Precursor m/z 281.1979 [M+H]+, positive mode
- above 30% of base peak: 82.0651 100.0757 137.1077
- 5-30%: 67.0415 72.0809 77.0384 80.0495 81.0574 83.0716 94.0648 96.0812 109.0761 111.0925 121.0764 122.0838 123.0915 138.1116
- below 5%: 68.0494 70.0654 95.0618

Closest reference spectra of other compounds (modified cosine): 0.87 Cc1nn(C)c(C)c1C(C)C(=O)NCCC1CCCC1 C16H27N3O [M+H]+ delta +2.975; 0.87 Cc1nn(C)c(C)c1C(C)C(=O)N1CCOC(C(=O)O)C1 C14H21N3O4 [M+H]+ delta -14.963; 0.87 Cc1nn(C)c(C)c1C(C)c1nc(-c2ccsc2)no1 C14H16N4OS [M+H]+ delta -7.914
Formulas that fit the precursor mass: C14H24N4O2 (+2.5 ppm), C9H25ClN8 (+5.5 ppm), C11H28N4O2S (-9.5 ppm); 7 CHNOPSFCl formulas within 10 ppm
Molecular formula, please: C14H24N4O2
Functional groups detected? amide; secondary amine; morpholine; pyrazole
Tentative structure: Cc1nn(C)c(C)c1CCNC(=O)C1NCCOC1C
MS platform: Bruker timsTOF Pro 2
Energy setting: 60 eV
CCS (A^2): 159.0
